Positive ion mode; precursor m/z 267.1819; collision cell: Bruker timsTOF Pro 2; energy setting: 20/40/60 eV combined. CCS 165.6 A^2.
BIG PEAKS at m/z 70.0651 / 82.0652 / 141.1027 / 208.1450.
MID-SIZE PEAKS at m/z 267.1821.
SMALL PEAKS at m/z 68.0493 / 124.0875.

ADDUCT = [M+H]+
FORMULA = C13H22N4O2
SMILES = C(CC)Cc1nc(CN2CCCC2C(=O)NC)no1
